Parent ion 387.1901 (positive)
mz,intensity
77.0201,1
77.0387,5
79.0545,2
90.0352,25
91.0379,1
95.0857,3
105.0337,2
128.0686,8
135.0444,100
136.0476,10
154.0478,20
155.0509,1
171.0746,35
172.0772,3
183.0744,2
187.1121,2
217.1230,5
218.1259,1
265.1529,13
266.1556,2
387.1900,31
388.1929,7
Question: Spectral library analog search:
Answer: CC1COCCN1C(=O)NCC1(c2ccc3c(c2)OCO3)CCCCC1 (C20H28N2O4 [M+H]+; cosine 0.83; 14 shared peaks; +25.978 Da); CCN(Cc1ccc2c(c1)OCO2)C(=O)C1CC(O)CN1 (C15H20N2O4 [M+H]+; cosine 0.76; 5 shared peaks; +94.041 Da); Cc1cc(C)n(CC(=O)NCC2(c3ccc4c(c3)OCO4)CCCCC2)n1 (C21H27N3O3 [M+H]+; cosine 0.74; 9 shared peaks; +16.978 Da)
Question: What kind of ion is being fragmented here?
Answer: [M+H]+
Question: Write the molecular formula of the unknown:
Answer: C19H25F3N2O3
Question: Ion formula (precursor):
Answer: C19H26F3N2O3+
Question: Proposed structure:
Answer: CN(CCC(F)(F)F)C(=O)NCC1(c2ccc3c(c2)OCO3)CCCCC1
Question: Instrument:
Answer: Bruker timsTOF Pro 2
Question: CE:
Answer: stepped 20/40/60 eV
Question: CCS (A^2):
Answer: 182.8
